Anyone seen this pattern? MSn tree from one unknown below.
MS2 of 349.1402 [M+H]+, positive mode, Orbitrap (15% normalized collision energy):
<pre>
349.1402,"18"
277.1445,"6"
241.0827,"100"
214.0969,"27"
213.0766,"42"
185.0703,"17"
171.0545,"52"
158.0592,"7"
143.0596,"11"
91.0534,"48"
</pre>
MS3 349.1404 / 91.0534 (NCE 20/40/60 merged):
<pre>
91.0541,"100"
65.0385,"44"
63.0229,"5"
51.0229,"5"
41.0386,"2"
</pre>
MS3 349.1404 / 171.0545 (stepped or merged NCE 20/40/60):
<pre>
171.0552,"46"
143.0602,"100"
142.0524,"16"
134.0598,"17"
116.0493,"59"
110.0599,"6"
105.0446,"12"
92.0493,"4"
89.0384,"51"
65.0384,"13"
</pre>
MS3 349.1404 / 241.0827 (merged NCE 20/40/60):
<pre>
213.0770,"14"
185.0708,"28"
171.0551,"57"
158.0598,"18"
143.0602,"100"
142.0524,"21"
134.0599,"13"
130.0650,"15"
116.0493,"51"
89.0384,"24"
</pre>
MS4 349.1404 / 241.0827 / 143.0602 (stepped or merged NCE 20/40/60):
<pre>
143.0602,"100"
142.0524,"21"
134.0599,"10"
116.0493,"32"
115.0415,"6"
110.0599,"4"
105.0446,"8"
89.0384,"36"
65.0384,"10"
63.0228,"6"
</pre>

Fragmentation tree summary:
C18H17N6O2+, minus C11H10N6O2 gives C7H7+
C18H17N6O2+, minus C8H10N4O gives C10H7N2O+
C18H17N6O2+, minus C7H8O gives C11H9N6O+, minus C2H2N4O gives C9H7N2+
Formula	C18H16N6O2
Smiles	C1(C(=O)OCc2ccccc2)=C(C)Nc2nnnn2C1c1ccccn1
